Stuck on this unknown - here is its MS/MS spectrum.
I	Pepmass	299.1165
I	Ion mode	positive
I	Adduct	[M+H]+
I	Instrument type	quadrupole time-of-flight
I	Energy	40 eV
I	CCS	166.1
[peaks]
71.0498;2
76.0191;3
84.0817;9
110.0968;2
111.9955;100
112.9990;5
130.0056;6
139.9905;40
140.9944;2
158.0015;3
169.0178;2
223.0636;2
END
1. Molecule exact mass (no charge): 298.1084
2. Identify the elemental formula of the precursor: C14H20ClN2O3+
3. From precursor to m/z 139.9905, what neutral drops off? C8H17NO2
4. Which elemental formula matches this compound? C14H19ClN2O3
5. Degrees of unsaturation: 6
6. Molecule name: 4-(5-chloropyridine-2-carbonyl)-6-(methoxymethyl)-2,2-dimethylmorpholine
7. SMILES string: COCC1CN(C(=O)c2ccc(Cl)cn2)CC(C)(C)O1
